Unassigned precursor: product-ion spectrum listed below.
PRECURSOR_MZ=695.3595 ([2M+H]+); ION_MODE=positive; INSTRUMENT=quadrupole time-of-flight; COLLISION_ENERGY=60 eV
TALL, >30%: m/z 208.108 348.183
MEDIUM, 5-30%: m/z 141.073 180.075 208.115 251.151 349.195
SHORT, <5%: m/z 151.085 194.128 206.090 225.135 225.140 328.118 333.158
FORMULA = C17H22FN5O2
SMILES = CC(NC1CCN(c2cc(=O)n(C)c(=O)n2C)C1)c1ccncc1F
